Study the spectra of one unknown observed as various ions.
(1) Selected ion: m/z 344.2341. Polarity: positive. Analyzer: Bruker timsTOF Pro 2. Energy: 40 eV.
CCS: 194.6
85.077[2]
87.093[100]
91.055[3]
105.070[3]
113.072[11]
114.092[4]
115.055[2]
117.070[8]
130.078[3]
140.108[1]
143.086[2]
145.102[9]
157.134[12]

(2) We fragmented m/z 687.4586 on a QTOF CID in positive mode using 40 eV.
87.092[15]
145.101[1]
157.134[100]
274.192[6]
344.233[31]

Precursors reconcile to 343.2268 from 344.2341 as [M+H]+, 343.2257 from 687.4586 as [2M+H]+.
{"formula": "C20H29N3O2", "fragments": "from the [2M+H]+ precursor, 344.233 C20H30N3O2+, 274.192 C16H24N3O+, 157.134 C8H17N2O+, 87.092 C4H11N2+", "smiles": "CC(C)C(=O)N1CCN(C(=O)NC2CC(C)(c3ccccc3)C2)CC1", "name": "N-(3-methyl-3-phenylcyclobutyl)-4-(2-methylpropanoyl)piperazine-1-carboxamide"}
